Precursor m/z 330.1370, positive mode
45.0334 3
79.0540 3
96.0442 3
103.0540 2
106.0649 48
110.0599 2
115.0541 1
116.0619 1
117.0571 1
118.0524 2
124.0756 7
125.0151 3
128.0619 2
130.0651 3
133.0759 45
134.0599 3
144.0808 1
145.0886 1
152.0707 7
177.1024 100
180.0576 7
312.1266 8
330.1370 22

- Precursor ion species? [M+H]+
- Neutral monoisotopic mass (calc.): 329.1295
- State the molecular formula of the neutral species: C18H20ClN3O
- Assign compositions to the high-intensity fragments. 312.1266 C18H19ClN3+; 180.0576 C10H11ClN+; 177.1024 C10H13N2O+; 133.0759 C8H9N2+; 106.0649 C7H8N+
- Structure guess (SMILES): c1(C2CNCCN2C(=O)c2ncccc2CC)cccc(Cl)c1
- MS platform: Orbitrap ID-X
- Collision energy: NCE 20/30/60 merged
